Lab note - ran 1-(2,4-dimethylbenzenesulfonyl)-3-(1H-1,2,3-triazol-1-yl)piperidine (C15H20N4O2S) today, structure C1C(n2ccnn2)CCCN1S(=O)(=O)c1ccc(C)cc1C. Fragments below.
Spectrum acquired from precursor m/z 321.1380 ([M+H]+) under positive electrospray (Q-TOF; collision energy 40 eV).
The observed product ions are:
mz | 77.039 | 79.055 | 82.066 | 103.055 | 105.071 | 133.077 | 169.033 | 198.059
intensity | 0.041 | 0.065 | 0.023 | 0.058 | 1.000 | 0.023 | 0.171 | 0.020
label | C6H5+ | - | C5H8N+ | C8H7+ | C8H9+ | - | C8H9O2S+ | C9H12NO2S+
Ion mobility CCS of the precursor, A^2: 173.1
